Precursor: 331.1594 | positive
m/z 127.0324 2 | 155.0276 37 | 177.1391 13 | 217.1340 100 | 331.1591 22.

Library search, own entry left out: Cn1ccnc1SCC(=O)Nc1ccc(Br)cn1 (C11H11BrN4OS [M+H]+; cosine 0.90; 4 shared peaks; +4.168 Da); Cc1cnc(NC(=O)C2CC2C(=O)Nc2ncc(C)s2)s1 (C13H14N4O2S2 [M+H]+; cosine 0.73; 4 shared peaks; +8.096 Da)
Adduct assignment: [M+H]+
Which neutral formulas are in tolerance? C17H28ClO2P (+1.8 ppm), C17H22N4OS (+2.1 ppm), C15H24FN2O3P (+3.8 ppm), C13H28ClFN2O2S (-6.9 ppm); 45 CHNOPSFCl formulas within 10 ppm
Determine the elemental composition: C17H22N4OS
Give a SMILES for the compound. Cn1ccnc1SCC(=O)Nc1ccccc1N1CCCCC1
Instrument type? Bruker timsTOF Pro 2
CE: 20 eV
CCS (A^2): 176.1
